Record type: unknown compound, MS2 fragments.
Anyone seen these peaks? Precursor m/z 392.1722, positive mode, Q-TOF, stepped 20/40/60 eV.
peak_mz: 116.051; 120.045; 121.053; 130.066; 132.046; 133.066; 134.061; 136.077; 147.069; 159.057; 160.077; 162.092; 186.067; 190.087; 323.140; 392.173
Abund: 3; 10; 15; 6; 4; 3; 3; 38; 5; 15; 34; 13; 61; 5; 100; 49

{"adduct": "[M+H]+", "formula": "C21H21N5O3", "smiles": "COc1ccccc1N1CCC(NC(=O)c2ccccc2Cn2cncn2)C1=O"}
